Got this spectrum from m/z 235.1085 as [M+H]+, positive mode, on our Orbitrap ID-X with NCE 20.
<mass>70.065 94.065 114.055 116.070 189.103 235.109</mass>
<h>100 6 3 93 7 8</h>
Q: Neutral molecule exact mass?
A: 234.1004
Q: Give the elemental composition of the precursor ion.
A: C12H15N2O3+
Q: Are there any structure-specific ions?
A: 70.065 = pyrrolinium (proline/pyrrolidine immonium)
Q: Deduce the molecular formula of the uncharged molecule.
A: C12H14N2O3
Q: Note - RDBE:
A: 7
Q: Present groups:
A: carboxylic acid; urea; benzene ring; pyrrolidine
Q: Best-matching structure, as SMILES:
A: O=C(O)C1CCCN1C(=O)Nc1ccccc1
